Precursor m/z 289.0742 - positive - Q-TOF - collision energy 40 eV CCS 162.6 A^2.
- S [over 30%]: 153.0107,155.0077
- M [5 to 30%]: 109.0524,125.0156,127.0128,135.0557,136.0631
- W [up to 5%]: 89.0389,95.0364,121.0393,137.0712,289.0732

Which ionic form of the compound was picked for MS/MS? [M+H]+. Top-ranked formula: C15H13ClN2O2. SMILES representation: Cc1cccc(C(=O)N2CCOc3ccncc32)c1Cl. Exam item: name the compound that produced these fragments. 4-(2-chloro-3-methylbenzoyl)-2H,3H,4H-pyrido[4,3-b][1,4]oxazine.
